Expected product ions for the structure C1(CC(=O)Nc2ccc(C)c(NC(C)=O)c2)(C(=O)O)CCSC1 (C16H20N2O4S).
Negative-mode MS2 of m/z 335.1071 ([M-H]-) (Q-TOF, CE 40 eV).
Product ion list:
{"mz_array": [81.0351,93.0343,121.0780,147.0550,163.0874,171.0121,189.0665,215.1189,239.1167,245.1304,257.1304],
 "intensity_array": [10,6,37,9,100,4,38,4,3,4,32],
 "assignment": ["C5H5O-","C6H5O-","C7H9N2-","C8H7N2O-","C9H11N2O-","C7H7O3S-","C10H9N2O2-","C13H15N2O-","","C14H17N2O2-","C15H17N2O2-"]}
CCS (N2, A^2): 183.5
